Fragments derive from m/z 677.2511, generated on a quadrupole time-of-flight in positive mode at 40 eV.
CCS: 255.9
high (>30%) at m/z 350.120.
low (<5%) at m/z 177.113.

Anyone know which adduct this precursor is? [2M+Na]+. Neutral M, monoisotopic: 327.1304. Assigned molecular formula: C16H22FNO3S. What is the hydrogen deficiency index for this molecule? 6.
